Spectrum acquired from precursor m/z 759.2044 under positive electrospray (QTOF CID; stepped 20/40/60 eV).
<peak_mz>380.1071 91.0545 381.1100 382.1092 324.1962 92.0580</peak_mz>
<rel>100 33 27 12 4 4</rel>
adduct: [2M+H]+
formula: C20H17N3O3S
fragments: 91.0545 C7H7+
diagnostic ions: 91.0545 = benzyl/tropylium
groups: phenol; thioether; benzene ring
smiles: Cc1nnc(SCc2cc(=O)oc3cc(O)ccc23)n1Cc1ccccc1
